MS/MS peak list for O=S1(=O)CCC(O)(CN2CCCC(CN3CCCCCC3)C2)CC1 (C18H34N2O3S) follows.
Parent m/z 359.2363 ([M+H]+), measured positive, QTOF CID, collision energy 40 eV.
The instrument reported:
260.132	999 C12H22NO3S+
112.113	760 C7H14N+
206.085	752 C8H16NO3S+
359.237	363 C18H35N2O3S+
176.075	92 C7H14NO2S+
188.075	61 C8H14NO2S+
242.122	59 C12H20NO2S+
Collision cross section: 181.7
